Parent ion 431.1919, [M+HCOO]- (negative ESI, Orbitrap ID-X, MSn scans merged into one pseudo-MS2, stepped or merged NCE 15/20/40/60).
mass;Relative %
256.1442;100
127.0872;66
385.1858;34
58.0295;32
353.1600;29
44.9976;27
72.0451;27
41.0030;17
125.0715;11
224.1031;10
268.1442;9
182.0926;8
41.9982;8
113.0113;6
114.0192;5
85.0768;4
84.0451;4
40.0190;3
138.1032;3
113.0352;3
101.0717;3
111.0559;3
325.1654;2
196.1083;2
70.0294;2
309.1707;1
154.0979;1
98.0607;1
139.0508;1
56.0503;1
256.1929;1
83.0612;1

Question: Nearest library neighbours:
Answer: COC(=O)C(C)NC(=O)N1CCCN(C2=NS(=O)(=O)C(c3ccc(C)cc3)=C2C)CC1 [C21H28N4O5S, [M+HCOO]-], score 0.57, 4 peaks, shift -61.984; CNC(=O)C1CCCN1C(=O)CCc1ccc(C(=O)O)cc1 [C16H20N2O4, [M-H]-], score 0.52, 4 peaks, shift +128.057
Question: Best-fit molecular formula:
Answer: C20H26N4O4
Question: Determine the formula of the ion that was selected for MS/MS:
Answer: C21H27N4O6-
Question: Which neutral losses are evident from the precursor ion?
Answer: CH2O2 (formic acid from the adduct) to 385.1858
Question: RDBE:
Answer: 10
Question: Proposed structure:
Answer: COC(=O)C(C)NC(=O)N1CCN(C(=O)CCc2c[nH]c3ccccc23)CC1
